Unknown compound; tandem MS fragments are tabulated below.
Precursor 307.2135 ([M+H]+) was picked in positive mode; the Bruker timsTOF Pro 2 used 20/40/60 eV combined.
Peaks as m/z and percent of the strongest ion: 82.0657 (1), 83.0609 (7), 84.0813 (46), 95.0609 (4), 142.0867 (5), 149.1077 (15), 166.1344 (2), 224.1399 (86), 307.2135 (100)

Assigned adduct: [M+H]+. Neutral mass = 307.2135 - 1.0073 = 306.2062 Da.
Candidates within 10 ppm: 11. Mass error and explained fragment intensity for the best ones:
C9H26N10S -0.1 ppm, 91%
C16H26N4O2 +2.1 ppm, 100%
C9H23FN10O +7.2 ppm, 91%
Highest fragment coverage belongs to C16H26N4O2, which deviates by +2.1 ppm and has RDBE 6.
Subformula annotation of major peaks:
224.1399 C11H18N3O2+, loss of C5H9N
149.1077 C9H13N2+, loss of C7H14N2O2
142.0867 C7H12NO2+, loss of C9H15N3
95.0609 C5H7N2+, loss of C11H20N2O2
84.0813 C5H10N+, loss of C11H17N3O2; tetrahydropyridinium (piperidine type)
83.0609 C4H7N2+, loss of C12H20N2O2
Matched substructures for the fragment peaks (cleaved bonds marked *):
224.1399 *OCC(=O)N1CCCCC1c1ccnn1C
149.1077 *CCCCC(*)c1ccnn1C
142.0867 *C(=O)COC1CCNCC1
95.0609 *C(*)c1ccnn1C
Conclusion: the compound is Cn1nccc1C1CCCCN1C(=O)COC1CCNCC1, formula C16H26N4O2.
